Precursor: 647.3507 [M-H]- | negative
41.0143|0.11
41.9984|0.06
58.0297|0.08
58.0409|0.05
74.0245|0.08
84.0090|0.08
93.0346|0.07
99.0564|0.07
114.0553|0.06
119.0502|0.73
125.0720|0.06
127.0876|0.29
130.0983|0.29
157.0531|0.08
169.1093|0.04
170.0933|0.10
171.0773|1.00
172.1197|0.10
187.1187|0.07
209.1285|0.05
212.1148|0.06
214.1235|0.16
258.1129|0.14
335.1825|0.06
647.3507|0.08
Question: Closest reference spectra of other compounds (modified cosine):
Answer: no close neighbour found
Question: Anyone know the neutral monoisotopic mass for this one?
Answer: 648.3595
Question: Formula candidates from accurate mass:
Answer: C33H53ClN6O3S (-1.3 ppm), C30H53FN4O8S (+1.8 ppm), C30H48N8O8 (-2.4 ppm), C26H52N10O5S2 (+2.5 ppm), C25H51F3N8O6S (-3.8 ppm); 233 CHNOPSFCl formulas within 5 ppm
Question: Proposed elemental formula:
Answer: C30H48N8O8
Question: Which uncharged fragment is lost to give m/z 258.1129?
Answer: C15H31N7O5
Question: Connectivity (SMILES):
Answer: CC(C)CC(NC(=O)C(Cc1ccc(O)cc1)NC(=O)C(N)CCCN=C(N)N)C(=O)N1CCCC1C(=O)NC(C(=O)O)C(C)O
Question: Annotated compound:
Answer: proctolin
Question: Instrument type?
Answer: Orbitrap ID-X, MSn scans merged into one pseudo-MS2
Question: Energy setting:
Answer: merged NCE 20/40/45/60
